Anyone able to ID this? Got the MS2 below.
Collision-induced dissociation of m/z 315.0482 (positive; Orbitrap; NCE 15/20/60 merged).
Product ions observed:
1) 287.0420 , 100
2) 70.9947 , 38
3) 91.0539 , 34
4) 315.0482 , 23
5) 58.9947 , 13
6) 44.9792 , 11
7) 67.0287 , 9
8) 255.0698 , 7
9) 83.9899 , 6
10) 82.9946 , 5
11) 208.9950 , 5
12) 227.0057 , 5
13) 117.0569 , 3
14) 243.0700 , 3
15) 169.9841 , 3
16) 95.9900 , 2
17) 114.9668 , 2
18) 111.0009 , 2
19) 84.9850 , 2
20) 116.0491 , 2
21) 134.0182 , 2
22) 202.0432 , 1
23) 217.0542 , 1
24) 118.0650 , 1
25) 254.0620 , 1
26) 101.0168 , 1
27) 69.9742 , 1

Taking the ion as [M+H]+, the neutral mass is 315.0482 - 1.0073 = 314.0409 Da.
Formula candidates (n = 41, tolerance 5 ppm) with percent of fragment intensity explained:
C7H9F3N6O3S +0.1 ppm, 97%
C13H10N6S2 +0.3 ppm, 97%
C14H16Cl2N2S -0.6 ppm, 95%
C8H13F2N4O3PS -1.5 ppm, 96%
C12H12ClFN4OS +1.5 ppm, 97%
Tied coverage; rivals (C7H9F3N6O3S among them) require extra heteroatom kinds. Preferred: C13H10N6S2, +0.3 ppm, RDBE 12.
Consistent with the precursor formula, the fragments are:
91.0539 C7H7+, loss of C6H4N6S2; benzyl/tropylium
83.9899 C3H2NS+, loss of C10H9N5S
Matched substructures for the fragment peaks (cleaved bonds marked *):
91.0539 *Cc1ccccc1
Answer: C13H10N6S2, c1(C)nnsc1-c1nn2c(Cc3ccccc3)nnc2s1
